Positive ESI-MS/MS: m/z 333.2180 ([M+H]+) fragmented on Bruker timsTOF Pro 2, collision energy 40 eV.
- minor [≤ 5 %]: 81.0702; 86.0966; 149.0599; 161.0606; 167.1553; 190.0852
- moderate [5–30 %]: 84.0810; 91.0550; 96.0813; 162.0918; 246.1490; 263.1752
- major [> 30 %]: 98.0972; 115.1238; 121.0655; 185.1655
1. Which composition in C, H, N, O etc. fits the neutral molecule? C19H28N2O3
2. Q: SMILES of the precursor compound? COc1cccc(CC(=O)N2CCCC(CNC(=O)C(C)C)C2)c1
